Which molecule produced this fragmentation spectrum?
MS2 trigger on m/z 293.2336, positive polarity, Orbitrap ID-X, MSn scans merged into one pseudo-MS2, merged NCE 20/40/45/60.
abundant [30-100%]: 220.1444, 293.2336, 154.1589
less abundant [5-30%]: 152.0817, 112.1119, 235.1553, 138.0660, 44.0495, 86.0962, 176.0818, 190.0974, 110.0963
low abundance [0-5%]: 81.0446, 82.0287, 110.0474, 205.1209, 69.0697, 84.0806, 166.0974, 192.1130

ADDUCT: [M+H]+
NEUTRAL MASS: 292.2263
PRECURSOR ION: C16H29N4O+
FORMULA: C16H28N4O
RDBE: 5
SMILES: N1(c2ncnc(C)c2OC)CCC(CN(C)C(C)C)CC1
